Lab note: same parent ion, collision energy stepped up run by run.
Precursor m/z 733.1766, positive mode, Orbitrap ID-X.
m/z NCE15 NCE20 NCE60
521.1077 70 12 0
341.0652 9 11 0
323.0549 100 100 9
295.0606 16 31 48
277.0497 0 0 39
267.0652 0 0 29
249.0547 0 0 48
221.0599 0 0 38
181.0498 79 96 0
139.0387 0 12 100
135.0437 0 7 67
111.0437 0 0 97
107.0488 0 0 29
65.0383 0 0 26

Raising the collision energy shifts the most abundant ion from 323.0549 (C18H11O6+) to 139.0387 (C7H7O3+).
ADDUCT	[M+H]+
FRAGMENTS	521.1077 C27H21O11+, 341.0652 C18H13O7+, 323.0549 C18H11O6+, 295.0606 C17H11O5+, 277.0497 C17H9O4+, 267.0652 C16H11O4+, 249.0547 C16H9O3+, 221.0599 C15H9O2+
FORMULA	C37H32O16
CLASS	Phenylpropanoids and polyketides > 2-arylbenzofuran flavonoids
NAME	9''-Methyl salvianolate B
SMILES	COC(=O)C(Cc1ccc(O)c(O)c1)OC(=O)C1c2c(C=CC(=O)OC(Cc3ccc(O)c(O)c3)C(=O)O)ccc(O)c2OC1c1ccc(O)c(O)c1
